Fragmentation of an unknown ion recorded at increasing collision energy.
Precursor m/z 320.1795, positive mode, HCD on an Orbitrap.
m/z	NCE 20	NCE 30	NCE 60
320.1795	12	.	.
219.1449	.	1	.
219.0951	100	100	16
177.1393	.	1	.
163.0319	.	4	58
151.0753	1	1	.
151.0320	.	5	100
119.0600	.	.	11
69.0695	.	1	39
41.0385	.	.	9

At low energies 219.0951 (C12H15N2S+) dominates the spectrum; 151.0320 (C7H7N2S+) does so at high energies.
1. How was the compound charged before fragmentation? [M+H]+
2. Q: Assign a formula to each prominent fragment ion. 219.0951 C12H15N2S+, 163.0319 C8H7N2S+, 151.0320 C7H7N2S+, 119.0600 C7H7N2+, 69.0695 C5H9+
3. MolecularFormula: C17H25N3OS
4. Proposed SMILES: CCCCC(=O)NC(=S)Nc1ccccc1N1CCCCC1
5. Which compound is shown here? N-pentanoyl-N'-[2-(1-piperidinyl)phenyl]thiourea
